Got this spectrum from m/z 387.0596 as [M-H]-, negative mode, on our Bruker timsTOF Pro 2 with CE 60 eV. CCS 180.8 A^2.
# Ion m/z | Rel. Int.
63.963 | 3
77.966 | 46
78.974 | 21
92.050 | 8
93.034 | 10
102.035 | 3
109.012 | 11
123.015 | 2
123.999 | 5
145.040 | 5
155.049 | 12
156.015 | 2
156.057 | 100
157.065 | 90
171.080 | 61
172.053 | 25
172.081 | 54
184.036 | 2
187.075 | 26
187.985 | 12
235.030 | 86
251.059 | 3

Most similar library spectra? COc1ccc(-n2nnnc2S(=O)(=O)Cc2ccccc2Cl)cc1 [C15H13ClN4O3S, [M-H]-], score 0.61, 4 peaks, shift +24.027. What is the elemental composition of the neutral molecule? C17H16N4O3S2. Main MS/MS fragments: 187.985 C6H6NO2S2-, 156.057 C9H6N3-, 109.012 C6H5S-, 92.050 C6H6N-, 78.974 HNO2S-, 77.966 NO2S-. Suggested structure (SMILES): c1cccc(C(=O)Nc2ccn(C)n2)c1Sc1ccc(S(N)(=O)=O)cc1.
